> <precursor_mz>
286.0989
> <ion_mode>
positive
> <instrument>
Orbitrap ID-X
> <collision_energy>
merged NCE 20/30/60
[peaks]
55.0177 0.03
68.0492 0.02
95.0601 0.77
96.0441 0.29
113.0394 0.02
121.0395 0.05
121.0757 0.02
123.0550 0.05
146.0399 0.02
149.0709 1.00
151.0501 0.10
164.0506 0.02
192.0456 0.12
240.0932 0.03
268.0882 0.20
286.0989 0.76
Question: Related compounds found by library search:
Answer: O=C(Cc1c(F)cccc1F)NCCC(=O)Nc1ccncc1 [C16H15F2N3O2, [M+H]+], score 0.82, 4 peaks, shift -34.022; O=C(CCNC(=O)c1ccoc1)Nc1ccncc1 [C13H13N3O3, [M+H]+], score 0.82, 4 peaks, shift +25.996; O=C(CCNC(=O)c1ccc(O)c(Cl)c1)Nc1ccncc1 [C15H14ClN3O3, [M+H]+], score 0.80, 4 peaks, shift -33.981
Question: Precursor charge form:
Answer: [M+H]+
Question: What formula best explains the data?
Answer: C15H12FN3O2
Question: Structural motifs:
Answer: amide, benzene ring, pyridine, aryl fluoride
Question: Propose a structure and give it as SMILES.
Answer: O=C(Nc1cccnc1)C1CC(c2ccc(F)cc2)=NO1
